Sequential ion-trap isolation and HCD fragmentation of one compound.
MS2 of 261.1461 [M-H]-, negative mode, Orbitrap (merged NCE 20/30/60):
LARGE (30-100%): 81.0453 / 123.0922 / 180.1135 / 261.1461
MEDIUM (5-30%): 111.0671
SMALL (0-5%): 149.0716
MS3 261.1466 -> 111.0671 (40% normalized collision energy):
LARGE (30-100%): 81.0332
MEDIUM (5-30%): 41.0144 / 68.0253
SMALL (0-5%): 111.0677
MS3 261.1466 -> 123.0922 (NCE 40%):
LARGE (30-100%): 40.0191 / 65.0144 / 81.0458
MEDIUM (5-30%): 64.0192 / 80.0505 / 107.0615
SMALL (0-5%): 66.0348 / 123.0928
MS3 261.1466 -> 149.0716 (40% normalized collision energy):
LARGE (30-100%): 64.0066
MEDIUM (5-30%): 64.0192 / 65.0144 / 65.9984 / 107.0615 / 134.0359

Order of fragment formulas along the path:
C12H17N6O- -(C8H10N2O)-> C4H7N4-
C12H17N6O- -(C5H6N4O)-> C7H11N2-
C12H17N6O- -(C4H8N4)-> C8H9N2O-
1. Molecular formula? C12H18N6O
2. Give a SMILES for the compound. Cc1c(C(=O)N(C)Cc2ncn[nH]2)cnn1C(C)C
